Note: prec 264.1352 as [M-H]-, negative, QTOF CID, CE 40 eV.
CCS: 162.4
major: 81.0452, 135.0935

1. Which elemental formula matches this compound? C13H19N3O3
2. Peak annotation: 135.0935 C8H11N2-, 81.0452 C4H5N2-
3. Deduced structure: CCCN1C(=O)CCC(C(=O)O)C1c1cncn1C
